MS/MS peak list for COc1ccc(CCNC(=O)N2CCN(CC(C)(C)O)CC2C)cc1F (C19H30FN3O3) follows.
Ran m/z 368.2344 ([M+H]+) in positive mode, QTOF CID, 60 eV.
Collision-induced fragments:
intense (> 30 %)	97.0767 98.0970 112.1127 140.1314 155.1550
moderate (5–30 %)	70.0662 82.0662 84.0690 84.0816 85.0769 86.0974 96.0813 99.0922 103.0549 110.0971 126.1285 138.0479 153.0719 173.1656
faint (≤ 5 %)	72.0817
CCS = 179.0
